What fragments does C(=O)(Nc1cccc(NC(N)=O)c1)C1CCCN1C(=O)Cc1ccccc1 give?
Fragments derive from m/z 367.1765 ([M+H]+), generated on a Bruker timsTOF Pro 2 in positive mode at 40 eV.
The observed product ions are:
30-100%: m/z 70.066 [C4H8N+]
5-30%: m/z 91.055 [C7H7+] 188.108 [C12H14NO+]
CCS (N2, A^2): 189.6
